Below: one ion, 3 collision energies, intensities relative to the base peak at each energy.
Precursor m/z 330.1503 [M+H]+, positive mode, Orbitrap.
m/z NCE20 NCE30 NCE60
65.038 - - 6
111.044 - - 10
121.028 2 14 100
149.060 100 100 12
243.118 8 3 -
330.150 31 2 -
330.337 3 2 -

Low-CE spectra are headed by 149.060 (C9H9O2+); high-CE spectra are headed by 121.028 (C7H5O2+).
FORMULA: C19H20FNO3
SMILES: CCOc1ccc(C(=O)N2CCOC(c3cccc(F)c3)C2)cc1
